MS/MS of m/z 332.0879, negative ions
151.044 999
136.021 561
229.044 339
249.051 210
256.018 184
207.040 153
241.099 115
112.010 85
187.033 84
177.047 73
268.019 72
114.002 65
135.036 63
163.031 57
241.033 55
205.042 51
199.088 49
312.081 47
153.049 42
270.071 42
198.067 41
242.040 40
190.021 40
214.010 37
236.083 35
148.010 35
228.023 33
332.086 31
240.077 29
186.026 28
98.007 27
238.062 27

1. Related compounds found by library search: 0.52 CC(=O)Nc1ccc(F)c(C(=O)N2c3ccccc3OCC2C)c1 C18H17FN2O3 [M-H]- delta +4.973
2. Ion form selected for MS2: [M-H]-
3. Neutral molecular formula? C16H16FN3O2S
4. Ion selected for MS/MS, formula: C16H15FN3O2S-
5. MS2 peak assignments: 256.018 C12H6N3O2S-, 249.051 C12H10FN2OS-, 229.044 C12H9N2OS-, 151.044 C8H6FNO-, 136.021 C7H3FNO-
6. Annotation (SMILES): CC(=O)Nc1ccc(F)c(C(=O)N(c2nc(C)cs2)C2CC2)c1
7. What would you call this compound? N-cyclopropyl-5-acetamido-2-fluoro-N-(4-methyl-1,3-thiazol-2-yl)benzamide
8. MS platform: Bruker timsTOF Pro 2
9. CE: 40 eV
10. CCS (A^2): 179.1
